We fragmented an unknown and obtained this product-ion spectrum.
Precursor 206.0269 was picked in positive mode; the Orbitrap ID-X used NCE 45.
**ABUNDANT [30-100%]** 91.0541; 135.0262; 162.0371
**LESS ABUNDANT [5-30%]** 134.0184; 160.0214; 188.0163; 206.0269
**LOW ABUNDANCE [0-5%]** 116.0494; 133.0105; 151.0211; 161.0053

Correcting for [M+H]+, the parent compound comes out at 206.0269 - 1.0073 = 205.0196 Da.
How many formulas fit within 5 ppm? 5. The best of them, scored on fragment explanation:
C10H7NO2S -0.6 ppm, 100%
C4H6F3NO5 -0.9 ppm, 32%
C8HF2N5 -1.8 ppm, 0%
C5H8ClN5S +3.6 ppm, 0%
C7H5F2NO4 +4.7 ppm, 0%
Since C10H7NO2S explains more fragment intensity than any rival, it was chosen (-0.6 ppm, RDBE 8).
Sub-formulas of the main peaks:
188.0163 C10H6NOS+, loss of water (H2O)
162.0371 C9H8NS+, loss of carbon dioxide (CO2)
160.0214 C9H6NS+, loss of formic acid (or H2O + CO) (CH2O2)
Solution: 3-(1,3-thiazol-4-yl)benzoic acid (C10H7NO2S), SMILES O=C(O)c1cccc(-c2cscn2)c1.
